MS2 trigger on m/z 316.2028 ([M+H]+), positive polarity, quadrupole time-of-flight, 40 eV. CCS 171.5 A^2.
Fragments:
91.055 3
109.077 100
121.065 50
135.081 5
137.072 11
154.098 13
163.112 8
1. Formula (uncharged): C18H25N3O2
2. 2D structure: c1(OC)ccc(CC(C)(C)NC(=O)Cc2c(C)n[nH]c2C)cc1
3. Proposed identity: 2-(3,5-dimethyl-1H-pyrazol-4-yl)-N-[1-(4-methoxyphenyl)-2-methylpropan-2-yl]acetamide
